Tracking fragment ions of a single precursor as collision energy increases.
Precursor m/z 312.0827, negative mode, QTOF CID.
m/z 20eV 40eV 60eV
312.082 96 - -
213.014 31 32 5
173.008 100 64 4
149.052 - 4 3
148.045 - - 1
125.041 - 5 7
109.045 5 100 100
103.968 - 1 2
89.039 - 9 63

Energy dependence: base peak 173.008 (C7H6FO2S-) at low CE -> 109.045 (C7H6F-) at high CE.
Precursor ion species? [M-H]-
What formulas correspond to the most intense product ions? 173.008 C7H6FO2S-; 109.045 C7H6F-; 89.039 C7H5-
Give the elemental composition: C13H16FN3O3S
Structure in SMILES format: Cc1ccc(S(=O)(=O)Nc2noc(C(C)(C)C)n2)cc1F
